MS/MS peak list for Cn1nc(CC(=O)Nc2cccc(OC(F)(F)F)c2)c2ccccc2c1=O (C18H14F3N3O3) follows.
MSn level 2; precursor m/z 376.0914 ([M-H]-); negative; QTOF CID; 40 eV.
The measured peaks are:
m/z	Int. [%]
102.0347	59
116.0492	2
130.0533	2
145.0761	7
158.0484	86
171.0561	3
173.0715	100
176.0316	2
Collision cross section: 197.1
